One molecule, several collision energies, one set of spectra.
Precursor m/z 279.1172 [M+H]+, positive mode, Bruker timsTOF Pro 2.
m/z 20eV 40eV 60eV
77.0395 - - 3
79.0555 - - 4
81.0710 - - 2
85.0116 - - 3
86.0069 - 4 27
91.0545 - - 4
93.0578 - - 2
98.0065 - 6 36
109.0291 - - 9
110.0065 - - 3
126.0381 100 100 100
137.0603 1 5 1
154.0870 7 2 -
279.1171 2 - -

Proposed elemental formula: C14H18N2O2S. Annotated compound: 3-(propan-2-yl)-N-[2-(1,3-thiazol-2-yl)propan-2-yl]furan-2-carboxamide. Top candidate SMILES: CC(C)c1ccoc1C(=O)NC(C)(C)c1nccs1.
